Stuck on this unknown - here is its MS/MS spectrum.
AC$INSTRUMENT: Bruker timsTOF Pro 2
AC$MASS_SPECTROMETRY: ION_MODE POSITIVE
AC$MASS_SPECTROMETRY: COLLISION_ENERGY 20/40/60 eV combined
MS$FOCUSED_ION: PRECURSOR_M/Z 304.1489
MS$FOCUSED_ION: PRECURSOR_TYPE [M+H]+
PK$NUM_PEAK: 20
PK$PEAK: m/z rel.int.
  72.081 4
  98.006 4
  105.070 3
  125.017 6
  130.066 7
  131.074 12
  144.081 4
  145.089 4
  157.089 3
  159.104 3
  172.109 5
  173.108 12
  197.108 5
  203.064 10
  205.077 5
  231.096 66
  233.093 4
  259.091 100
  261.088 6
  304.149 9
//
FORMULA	C16H21N3OS
SMILES	c1cnc(SC(C)C(=O)N(C)C)n1-c1cc(C)cc(C)c1
